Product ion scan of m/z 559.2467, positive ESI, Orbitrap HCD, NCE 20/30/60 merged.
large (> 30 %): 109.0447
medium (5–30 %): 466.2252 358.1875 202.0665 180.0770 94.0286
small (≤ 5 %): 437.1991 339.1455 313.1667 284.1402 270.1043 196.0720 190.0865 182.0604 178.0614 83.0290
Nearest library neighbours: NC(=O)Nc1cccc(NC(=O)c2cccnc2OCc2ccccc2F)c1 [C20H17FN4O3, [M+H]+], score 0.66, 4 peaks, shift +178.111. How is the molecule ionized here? [M+H]+. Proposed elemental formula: C30H31FN6O4. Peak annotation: 466.2252 C25H29FN5O3+; 180.0770 C8H10N3O2+; 109.0447 C7H6F+. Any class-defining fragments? 109.0447 = fluorobenzyl. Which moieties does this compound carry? amide; methoxy; benzene ring; pyrazole; aryl fluoride. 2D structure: COc1c(C)cc(NC(=O)c2nn(Cc3ccc(F)cc3)c3c2CN(C(=O)c2ccc[nH]2)CC3(C)C(N)=O)cc1C.
